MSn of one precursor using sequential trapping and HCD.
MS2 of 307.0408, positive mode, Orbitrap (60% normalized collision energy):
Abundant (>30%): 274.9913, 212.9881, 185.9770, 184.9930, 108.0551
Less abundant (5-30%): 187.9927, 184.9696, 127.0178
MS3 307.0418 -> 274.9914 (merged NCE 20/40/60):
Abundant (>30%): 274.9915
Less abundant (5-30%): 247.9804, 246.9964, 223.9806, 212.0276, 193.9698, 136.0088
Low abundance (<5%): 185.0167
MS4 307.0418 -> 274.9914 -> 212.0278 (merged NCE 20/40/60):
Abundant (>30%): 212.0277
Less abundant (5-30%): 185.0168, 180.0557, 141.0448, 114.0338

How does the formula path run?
C13H12ClN4OS+ -(CH6N)-> C12H6ClN3OS+
Question: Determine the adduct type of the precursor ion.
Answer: [M+H]+
Question: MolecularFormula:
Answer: C13H11ClN4OS
Question: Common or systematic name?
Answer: 7-chloro-4-methoxy-N-[(pyrimidin-2-yl)methyl]-1,3-benzothiazol-2-amine
Question: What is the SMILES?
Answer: COc1ccc(Cl)c2sc(NCc3ncccn3)nc12
